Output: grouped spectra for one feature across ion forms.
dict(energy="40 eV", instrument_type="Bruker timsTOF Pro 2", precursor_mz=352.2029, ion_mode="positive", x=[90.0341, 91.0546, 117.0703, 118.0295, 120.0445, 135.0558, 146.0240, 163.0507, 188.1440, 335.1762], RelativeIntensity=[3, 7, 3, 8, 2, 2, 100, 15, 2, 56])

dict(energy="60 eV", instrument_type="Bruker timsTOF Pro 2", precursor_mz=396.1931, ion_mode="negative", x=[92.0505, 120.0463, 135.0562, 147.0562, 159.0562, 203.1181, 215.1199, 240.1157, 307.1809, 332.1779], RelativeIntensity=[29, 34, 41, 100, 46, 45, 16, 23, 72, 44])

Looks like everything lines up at 351.1956 from 352.2029 as [M+H]+; 351.1949 from 396.1931 as [M+HCOO]- neutral.
formula: C21H25N3O2
fragments: from the [M+H]+ precursor, 335.1762 C21H23N2O2+, 163.0507 C8H7N2O2+, 146.0240 C8H4NO2+, 118.0295 C7H4NO+, 91.0546 C7H7+
smiles: NC(=O)Nc1cccc(C(=O)N2CCC(CCc3ccccc3)CC2)c1
